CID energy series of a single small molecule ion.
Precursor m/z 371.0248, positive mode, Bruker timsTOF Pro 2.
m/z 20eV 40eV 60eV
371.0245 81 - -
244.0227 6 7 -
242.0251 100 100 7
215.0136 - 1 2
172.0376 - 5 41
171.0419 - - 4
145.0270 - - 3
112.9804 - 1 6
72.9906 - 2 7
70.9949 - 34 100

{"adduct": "[M+H]+", "fragments": "242.0251 C11H7F3NS+", "formula": "C14H9F3N4OS2", "smiles": "O=C(NCc1csc(-c2ccc(C(F)(F)F)cc2)n1)c1cnsn1"}
